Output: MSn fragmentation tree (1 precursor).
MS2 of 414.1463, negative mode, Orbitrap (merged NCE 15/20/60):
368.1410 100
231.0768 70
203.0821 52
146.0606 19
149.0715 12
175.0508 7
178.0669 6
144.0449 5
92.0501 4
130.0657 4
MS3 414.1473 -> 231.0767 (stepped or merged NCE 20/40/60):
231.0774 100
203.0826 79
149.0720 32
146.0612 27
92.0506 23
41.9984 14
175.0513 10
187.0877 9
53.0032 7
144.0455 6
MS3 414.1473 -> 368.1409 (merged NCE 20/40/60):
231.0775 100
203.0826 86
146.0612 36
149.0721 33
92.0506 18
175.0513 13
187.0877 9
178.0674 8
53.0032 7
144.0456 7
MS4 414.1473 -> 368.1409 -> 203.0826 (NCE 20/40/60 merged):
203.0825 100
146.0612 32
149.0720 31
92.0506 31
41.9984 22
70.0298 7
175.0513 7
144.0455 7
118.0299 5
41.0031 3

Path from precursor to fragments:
C21H21FN3O5- -(C9H10FNO2)-> C12H11N2O3-
C21H21FN3O5- -(CH2O2)-> C20H19FN3O3- -(C9H8FNO)-> C11H11N2O2-
{"adduct": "[M+HCOO]-", "formula": "C20H20FN3O3", "smiles": "c1cc(F)c(C)cc1N1CC(C(=O)Nc2cccc(C(=O)NC)c2)CC1=O"}
